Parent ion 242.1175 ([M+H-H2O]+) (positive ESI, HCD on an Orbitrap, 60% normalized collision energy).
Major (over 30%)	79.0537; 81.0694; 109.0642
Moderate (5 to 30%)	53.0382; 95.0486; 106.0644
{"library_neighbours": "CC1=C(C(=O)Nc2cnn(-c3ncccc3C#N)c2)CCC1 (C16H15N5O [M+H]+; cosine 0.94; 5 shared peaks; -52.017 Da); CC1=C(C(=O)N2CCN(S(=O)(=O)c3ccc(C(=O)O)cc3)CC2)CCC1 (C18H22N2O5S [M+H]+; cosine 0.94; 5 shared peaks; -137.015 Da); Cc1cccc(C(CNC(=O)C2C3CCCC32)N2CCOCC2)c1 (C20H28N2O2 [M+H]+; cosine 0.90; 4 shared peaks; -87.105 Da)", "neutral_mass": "259.1208", "formula": "C15H17NO3", "fragments": "109.0642 C7H9O+; 106.0644 C7H8N+; 95.0486 C6H7O+; 81.0694 C6H9+; 79.0537 C6H7+; 53.0382 C4H5+", "smiles": "O=C(O)c1cc(NC(=O)C2C3CCCC32)ccc1C"}
